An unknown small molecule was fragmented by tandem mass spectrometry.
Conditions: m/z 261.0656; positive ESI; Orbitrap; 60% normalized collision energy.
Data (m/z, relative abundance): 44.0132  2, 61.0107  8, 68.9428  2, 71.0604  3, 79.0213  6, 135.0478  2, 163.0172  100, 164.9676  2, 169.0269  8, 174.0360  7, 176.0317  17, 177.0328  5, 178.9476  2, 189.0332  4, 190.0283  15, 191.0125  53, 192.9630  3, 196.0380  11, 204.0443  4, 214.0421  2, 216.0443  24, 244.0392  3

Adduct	[M+H]+
Formula	C11H8F4N2O
Smiles	NCc1cc(-c2ccc(F)c(C(F)(F)F)c2)no1
